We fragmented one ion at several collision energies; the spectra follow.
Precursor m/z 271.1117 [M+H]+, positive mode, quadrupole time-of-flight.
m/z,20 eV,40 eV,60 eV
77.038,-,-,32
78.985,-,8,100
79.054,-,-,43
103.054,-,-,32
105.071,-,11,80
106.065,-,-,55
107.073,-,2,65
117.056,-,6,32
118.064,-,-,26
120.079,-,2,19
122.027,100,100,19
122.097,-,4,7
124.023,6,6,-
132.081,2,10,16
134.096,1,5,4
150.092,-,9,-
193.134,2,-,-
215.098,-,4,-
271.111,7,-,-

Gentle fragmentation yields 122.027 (C3H8NO2S+) as the main ion, while stronger fragmentation makes 78.985 (CH3O2S+) the main ion.
FRAGMENTS: 132.081 C9H10N+, 122.027 C3H8NO2S+, 120.079 C8H10N+, 118.064 C8H8N+, 107.073 C7H9N+, 106.065 C7H8N+, 105.071 C8H9+, 103.054 C8H7+
FORMULA: C12H18N2O3S
SMILES: Cc1cccc(C)c1NC(=O)CN(C)S(C)(=O)=O
